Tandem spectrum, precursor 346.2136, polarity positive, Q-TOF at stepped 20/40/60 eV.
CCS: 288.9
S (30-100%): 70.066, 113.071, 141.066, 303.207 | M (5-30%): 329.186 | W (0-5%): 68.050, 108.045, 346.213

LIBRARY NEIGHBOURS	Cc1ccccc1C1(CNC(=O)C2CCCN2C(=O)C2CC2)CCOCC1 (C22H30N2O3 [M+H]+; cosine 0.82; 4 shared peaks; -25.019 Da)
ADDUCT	[M+H]+
NEUTRAL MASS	345.2052
FORMULA	C19H27N3O3
FRAGMENTS	141.066 C6H9N2O2+; 113.071 C5H9N2O+; 70.066 C4H8N+
RDBE	8
SMILES	NC(=O)N1CCCC1C(=O)Nc1ccc(OCC2CCCCC2)cc1
